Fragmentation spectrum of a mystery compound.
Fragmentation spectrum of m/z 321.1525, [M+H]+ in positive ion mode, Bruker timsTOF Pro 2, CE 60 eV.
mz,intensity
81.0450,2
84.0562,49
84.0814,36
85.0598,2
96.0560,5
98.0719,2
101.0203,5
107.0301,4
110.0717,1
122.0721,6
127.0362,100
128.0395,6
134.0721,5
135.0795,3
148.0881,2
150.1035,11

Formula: C16H18F2N4O
Groups: amide; benzene ring; piperidine; aryl fluoride
Smiles: Cc1nc(C2CCCCN2C(=O)Cc2c(F)cccc2F)n[nH]1
